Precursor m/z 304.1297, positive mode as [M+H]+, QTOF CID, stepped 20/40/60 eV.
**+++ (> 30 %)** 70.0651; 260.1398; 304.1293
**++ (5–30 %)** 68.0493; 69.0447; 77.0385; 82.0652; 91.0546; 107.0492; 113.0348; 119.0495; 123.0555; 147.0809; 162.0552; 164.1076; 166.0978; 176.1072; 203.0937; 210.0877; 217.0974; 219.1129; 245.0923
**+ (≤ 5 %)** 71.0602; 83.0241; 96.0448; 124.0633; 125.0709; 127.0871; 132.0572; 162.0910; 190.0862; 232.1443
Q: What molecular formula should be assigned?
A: C15H17N3O4
Q: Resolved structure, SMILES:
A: Cc1nn(CC(=O)N2CCC(Oc3ccccc3)C2)c(=O)o1
